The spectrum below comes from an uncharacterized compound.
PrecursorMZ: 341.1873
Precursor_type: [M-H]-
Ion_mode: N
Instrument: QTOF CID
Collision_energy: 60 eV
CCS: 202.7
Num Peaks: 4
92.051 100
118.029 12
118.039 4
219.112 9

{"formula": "C20H26N2O3", "smiles": "O=C(CC1=CCCCC1)Nc1ccc(C(=O)NC2CCOCC2)cc1", "name": "4-[2-(cyclohex-1-en-1-yl)acetamido]-N-(oxan-4-yl)benzamide"}
